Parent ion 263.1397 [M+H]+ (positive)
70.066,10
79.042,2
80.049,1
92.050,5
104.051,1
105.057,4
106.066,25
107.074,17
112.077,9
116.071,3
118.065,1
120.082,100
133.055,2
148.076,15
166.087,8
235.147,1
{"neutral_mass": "262.1317", "candidate_formulas": "C14H18N2O3 (+2.6 ppm), C13H23ClO3 (-4.4 ppm), C8H19N6O2P (+6.5 ppm), C9H18F4N2O2 (+7.6 ppm), C14H18F4 (-7.8 ppm); 13 CHNOPSFCl formulas within 10 ppm", "formula": "C14H18N2O3", "groups": "carboxylic acid; amide; pyridine; pyrrolidine", "smiles": "C(=O)(CC(C)c1ccncc1)N1CCCC1C(=O)O", "instrument": "Bruker timsTOF Pro 2", "collision_energy": "40 eV", "ccs": "159.1"}
